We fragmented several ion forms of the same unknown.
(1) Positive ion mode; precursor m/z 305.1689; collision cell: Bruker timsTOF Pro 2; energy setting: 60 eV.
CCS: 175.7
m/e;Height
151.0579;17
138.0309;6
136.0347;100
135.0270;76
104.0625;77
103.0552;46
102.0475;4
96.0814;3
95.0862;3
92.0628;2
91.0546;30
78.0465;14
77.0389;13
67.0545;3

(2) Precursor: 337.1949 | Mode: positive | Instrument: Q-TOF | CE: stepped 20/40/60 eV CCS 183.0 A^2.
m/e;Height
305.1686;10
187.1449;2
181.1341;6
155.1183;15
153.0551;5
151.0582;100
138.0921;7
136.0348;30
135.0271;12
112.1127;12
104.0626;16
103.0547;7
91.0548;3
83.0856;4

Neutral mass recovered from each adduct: 336.1878 from 305.1689 as [M+H-CH3OH]+, 336.1876 from 337.1949 as [M+H]+.
Formula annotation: C18H28N2O2S. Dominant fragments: from the [M+H]+ precursor, 155.1183 C8H15N2O+; 151.0582 C9H11S+; 136.0348 C8H8S+; 135.0271 C8H7S+; 104.0626 C8H8+. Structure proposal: COC1(C)CCCN(C(=O)NC(C)c2ccc(SC)cc2)CC1.
